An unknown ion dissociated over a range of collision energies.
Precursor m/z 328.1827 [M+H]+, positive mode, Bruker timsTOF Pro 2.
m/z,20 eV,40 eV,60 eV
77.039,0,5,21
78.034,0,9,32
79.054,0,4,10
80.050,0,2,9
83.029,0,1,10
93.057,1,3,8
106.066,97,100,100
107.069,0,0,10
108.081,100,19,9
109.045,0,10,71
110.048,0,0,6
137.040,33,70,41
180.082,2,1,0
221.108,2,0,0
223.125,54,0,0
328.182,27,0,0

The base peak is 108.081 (C7H10N+) when the collision energy is low and 106.066 (C7H8N+) when it is high.
Q: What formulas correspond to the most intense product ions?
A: 223.125 C12H16FN2O+, 137.040 C8H6FO+, 109.045 C7H6F+, 108.081 C7H10N+, 106.066 C7H8N+, 79.054 C6H7+, 78.034 C5H4N+, 77.039 C6H5+
Q: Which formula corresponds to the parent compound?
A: C19H22FN3O
Q: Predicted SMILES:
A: Cc1cc(C(=O)N2CCN(C(C)c3cccnc3)CC2)ccc1F
Q: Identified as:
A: 1-(4-fluoro-3-methylbenzoyl)-4-[1-(pyridin-3-yl)ethyl]piperazine
